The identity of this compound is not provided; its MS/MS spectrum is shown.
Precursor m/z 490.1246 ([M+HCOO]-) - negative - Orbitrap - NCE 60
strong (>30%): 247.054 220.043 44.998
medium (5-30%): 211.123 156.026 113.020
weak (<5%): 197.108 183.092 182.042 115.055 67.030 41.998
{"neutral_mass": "445.1272", "precursor_ion": "C23H22F2N3O5S-", "fragments": "211.123 C14H15N2-, 183.092 C12H11N2-, 41.998 CNO-", "diagnostic_ions": "41.998 = cyanate", "formula": "C22H21F2N3O3S", "rdbe": "13", "groups": "amide; sulfonamide; benzene ring; aryl fluoride", "name": "(3,5-DIFLUOROPHENYL)[4-(4-METHYL-1,1-DIOXIDO-5-PHENYL-3-ISOTHIAZOLYL)-1,4-DIAZEPAN-1-YL]METHANONE", "smiles": "CC1=C(c2ccccc2)S(=O)(=O)N=C1N1CCCN(C(=O)c2cc(F)cc(F)c2)CC1"}
